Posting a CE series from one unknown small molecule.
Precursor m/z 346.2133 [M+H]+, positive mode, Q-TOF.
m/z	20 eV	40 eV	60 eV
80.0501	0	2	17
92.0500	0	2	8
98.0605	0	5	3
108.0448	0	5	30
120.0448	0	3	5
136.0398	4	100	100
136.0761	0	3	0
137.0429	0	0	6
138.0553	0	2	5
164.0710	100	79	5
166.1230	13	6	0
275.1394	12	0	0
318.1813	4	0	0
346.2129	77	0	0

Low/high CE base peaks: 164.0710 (C9H10NO2+) / 136.0398 (C7H6NO2+).
fragments	275.1394 C15H19N2O3+; 166.1230 C10H16NO+; 164.0710 C9H10NO2+; 136.0398 C7H6NO2+; 108.0448 C6H6NO+; 80.0501 C5H6N+
formula	C19H27N3O3
name	2-ethoxy-6-methyl-N-[(1S,3R)-3-(pyrrolidine-1-carbonyl)cyclopentyl]pyridine-3-carboxamide
smiles	CCOc1nc(C)ccc1C(=O)NC1CCC(C(=O)N2CCCC2)C1
